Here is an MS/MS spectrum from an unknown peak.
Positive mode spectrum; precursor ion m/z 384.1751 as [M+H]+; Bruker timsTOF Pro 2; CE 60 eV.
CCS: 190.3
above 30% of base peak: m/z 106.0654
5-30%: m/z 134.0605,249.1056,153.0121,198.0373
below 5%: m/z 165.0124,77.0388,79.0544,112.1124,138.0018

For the [M+H]+ case the neutral comes to 384.1751 - 1.0073 = 383.1678 Da.
At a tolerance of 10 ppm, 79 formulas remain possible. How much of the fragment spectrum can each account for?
C18H26FN3O3S -0.2 ppm, 95%
C21H25N3O2S +2.8 ppm, 98%
C20H27ClFNO3 +3.8 ppm, 95%
C21H25N3O2S (+2.8 ppm, RDBE 11) gives the best fit to the product ions.
Peak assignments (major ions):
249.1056 C13H17N2OS+, loss of C8H9NO
198.0373 C12H8NS+, loss of C9H18N2O2
153.0121 C6H5N2OS+, loss of C15H21NO
134.0605 C8H8NO+, loss of C13H18N2OS
106.0654 C7H8N+, loss of C14H18N2O2S
Annotated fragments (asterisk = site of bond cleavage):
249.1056 *Sc1ncccc1C(=O)N1CCCCCCC1
198.0373 *c1ccc(CSc2ncccc2*)cc1
134.0605 *Cc1ccc(C(N)=O)cc1
Our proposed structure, NC(=O)c1ccc(CSc2ncccc2C(=O)N2CCCCCCC2)cc1, matches the formula C21H25N3O2S.
